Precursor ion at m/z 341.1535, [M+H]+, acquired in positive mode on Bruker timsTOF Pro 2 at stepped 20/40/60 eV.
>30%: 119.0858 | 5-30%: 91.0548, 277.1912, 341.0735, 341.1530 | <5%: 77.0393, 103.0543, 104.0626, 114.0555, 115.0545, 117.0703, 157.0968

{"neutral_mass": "340.1457", "precursor_ion": "C16H25N2O4S+", "fragments": "119.0858 C9H11+; 117.0703 C9H9+; 91.0548 C7H7+", "diagnostic_ions": "91.0548 = benzyl/tropylium; 77.0393 = phenyl", "formula": "C16H24N2O4S", "rdbe": "6", "groups": "carboxylic acid; tertiary amine; sulfonamide; benzene ring; piperidine", "smiles": "Cc1cccc(C)c1CS(=O)(=O)NC1CCN(CC(=O)O)CC1"}
